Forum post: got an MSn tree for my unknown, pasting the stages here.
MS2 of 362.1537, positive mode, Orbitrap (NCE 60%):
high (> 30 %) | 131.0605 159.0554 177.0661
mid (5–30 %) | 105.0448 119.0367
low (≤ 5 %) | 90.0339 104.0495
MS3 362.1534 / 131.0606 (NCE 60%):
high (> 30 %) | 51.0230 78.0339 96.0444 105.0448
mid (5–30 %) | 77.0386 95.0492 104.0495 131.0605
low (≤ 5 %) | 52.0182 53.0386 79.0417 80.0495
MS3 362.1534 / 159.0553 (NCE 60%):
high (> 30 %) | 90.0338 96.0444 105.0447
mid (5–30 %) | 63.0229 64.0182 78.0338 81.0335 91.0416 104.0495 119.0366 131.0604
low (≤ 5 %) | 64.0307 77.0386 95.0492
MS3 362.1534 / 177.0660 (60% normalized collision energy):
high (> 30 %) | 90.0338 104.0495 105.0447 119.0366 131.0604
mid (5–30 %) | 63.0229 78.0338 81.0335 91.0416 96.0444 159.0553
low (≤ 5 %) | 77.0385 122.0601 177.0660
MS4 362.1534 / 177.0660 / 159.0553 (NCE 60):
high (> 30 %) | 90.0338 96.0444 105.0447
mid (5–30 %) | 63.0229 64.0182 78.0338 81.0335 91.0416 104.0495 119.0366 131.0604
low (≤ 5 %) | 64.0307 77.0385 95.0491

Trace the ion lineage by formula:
C18H24N3O3S+, minus C10H17NO3S gives C8H7N2+
C18H24N3O3S+, minus C9H17NO2S gives C9H7N2O+
Q: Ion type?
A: [M+H]+
Q: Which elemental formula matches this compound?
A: C18H23N3O3S
Q: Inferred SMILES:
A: Cc1nc(C(=O)N2CCS(=O)(=O)C3(CCCCC3)C2)c2ccccn12
Q: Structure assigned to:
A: 4-{3-methylimidazo[1,5-a]pyridine-1-carbonyl}-1lambda6-thia-4-azaspiro[5.5]undecane-1,1-dione
